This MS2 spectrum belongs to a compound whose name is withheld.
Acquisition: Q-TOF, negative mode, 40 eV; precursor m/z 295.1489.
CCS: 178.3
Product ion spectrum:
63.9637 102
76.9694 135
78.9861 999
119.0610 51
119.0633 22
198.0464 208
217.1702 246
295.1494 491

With [M-H]- as the ion type, we get M = 295.1489 + 1.0073 = 296.1562.
Elemental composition C15H24N2O2S (+1.1 ppm, RDBE 5), picked from 23 formulas within 10 ppm.
Given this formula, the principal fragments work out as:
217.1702 C14H21N2-, loss of CH2O2S
198.0464 C8H10N2O2S-, loss of C7H13
119.0610 C7H7N2-, loss of C8H16O2S
78.9861 CH3O2S-, loss of C14H20N2
76.9694 CHO2S-, loss of C14H22N2
63.9637 O2S-, loss of C15H23N2
In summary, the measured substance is Cc1ccc(NC2CCCCCC2)cc1NS(C)(=O)=O, of composition C15H24N2O2S.
